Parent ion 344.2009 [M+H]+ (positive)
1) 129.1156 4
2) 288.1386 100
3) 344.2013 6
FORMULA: C16H29N3O3S
SMILES: C1C(C)OC(C)(C)CN1S(=O)(=O)c1c(C)nn(C(C)(C)C)c1C
INSTRUMENT: Bruker timsTOF Pro 2
COLLISION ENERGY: 20 eV
CCS: 185.8
